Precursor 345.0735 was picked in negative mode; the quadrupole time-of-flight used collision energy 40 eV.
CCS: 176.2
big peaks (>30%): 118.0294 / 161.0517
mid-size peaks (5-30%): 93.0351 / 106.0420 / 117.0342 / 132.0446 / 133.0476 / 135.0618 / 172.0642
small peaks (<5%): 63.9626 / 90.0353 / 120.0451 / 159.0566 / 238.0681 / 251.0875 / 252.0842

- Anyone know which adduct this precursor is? [M-H]-
- Report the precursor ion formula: C17H14FN2O3S-
- Annotate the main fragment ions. 135.0618 C9H8F-; 118.0294 C7H4NO-; 117.0342 C8H5O-
- Give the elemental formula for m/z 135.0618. C9H8F-
- The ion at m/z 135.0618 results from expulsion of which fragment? C8H6N2O3S
- Molecular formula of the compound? C17H15FN2O3S
- Rings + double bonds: 11
- SMILES: O=S(=O)(Cc1noc2ccccc12)NC1CC1c1ccc(F)cc1
